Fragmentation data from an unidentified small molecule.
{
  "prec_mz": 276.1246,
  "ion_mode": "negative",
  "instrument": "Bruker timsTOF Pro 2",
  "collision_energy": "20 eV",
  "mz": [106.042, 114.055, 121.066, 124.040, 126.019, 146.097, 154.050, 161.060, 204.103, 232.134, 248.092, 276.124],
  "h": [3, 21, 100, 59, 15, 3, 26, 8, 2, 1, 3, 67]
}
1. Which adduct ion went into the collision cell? [M-H]-
2. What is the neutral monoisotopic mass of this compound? 277.1314
3. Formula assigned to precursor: C15H18NO4-
4. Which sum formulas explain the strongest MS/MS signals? 154.050 C7H8NO3-, 126.019 C5H4NO3-, 124.040 C6H6NO2-, 121.066 C8H9O-, 114.055 C5H8NO2-
5. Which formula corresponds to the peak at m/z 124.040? C6H6NO2-
6. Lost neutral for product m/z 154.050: C8H10O
7. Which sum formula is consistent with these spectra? C15H19NO4
8. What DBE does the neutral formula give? 7
9. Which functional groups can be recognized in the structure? carboxylic acid; amide; benzene ring
10. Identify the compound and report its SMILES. CCc1ccccc1OCC(=O)NC1(C(=O)O)CCC1
11. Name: 1-[2-(2-ethylphenoxy)acetamido]cyclobutane-1-carboxylic acid
